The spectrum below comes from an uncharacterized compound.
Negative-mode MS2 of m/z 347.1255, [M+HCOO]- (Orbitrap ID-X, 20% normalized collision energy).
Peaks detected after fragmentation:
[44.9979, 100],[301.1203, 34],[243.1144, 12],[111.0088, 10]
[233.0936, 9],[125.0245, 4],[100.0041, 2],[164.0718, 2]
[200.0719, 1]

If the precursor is [M+HCOO]-, then M = 347.1255 - 44.9982 = 302.1273 Da.
For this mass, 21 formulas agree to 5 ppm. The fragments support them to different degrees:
C9H18N8O2S -0.2 ppm, 99%
C8H20ClFN6O3 +1.2 ppm, 89%
C13H19FN2O5 -1.7 ppm, 87%
C16H18N2O4 +2.1 ppm, 100%
Given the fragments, C16H18N2O4 is the most plausible formula (+2.1 ppm; RDBE 9).
Breaking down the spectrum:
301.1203 C16H17N2O4-, loss of formic acid from the adduct (CH2O2)
243.1144 C14H15N2O2-, loss of C3H4O4
233.0936 C12H13N2O3-, loss of C5H6O3
Pretty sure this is Cc1ccc(OCC(=O)NCCNC(=O)c2ccco2)cc1 - formula checks out as C16H18N2O4.
